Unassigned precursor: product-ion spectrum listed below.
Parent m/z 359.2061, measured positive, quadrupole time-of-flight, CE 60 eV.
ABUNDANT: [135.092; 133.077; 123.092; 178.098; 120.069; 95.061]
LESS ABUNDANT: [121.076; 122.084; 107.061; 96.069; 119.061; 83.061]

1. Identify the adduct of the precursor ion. [M+H]+
2. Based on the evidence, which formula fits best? C17H25F3N4O
3. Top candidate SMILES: Cn1ccnc1C1CCN(C(=O)NCC2CCCCC2C(F)(F)F)C1
